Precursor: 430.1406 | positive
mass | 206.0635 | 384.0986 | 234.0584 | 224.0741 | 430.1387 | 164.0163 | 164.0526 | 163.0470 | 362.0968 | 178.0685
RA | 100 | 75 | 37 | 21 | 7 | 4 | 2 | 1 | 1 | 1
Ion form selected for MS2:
[M+H]+
So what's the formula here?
C19H22F3N3O3S
Losses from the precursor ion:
C2H6O (ethanol) to 384.0986
Structural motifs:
ester; amide; thiophene; pyrazole; trifluoromethyl
Structure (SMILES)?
CCOC(=O)c1c(NC(=O)Cn2nc(C(F)(F)F)cc2C)sc2c1CCC(C)C2
Which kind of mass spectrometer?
Orbitrap ID-X
CE:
merged NCE 15/20/60
